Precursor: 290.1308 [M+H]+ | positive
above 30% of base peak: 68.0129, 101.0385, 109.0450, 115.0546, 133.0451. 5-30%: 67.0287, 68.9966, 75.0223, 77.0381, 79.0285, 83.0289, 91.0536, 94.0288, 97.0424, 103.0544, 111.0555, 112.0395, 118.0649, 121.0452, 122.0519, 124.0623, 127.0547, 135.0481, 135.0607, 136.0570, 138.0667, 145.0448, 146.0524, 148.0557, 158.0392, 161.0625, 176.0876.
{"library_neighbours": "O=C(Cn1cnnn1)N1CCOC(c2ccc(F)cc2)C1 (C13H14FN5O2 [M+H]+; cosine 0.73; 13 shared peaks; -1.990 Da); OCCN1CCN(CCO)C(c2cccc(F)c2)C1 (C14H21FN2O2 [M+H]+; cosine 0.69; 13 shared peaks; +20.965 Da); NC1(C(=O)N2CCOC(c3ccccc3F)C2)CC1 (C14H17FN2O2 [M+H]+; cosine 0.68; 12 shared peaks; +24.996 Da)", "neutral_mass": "289.1227", "candidate_formulas": "C13H21FNO3P (-2.7 ppm), C15H16FN3O2 (+3.0 ppm), C10H17ClFN7 (+6.0 ppm), C10H22F2NO4P (-6.7 ppm); 25 CHNOPSFCl formulas within 10 ppm", "formula": "C15H16FN3O2", "precursor_ion": "C15H17FN3O2+", "fragments": "138.0667 C6H8N3O+, 133.0451 C9H6F+, 121.0452 C8H6F+, 115.0546 C9H7+, 109.0450 C7H6F+, 103.0544 C8H7+, 101.0385 C8H5+, 94.0288 C5H4NO+", "smiles": "Oc1cc(N2CCOC(c3ccccc3F)C2)nc(C)n1", "instrument": "Bruker timsTOF Pro 2", "collision_energy": "60 eV", "ccs": "168.1"}
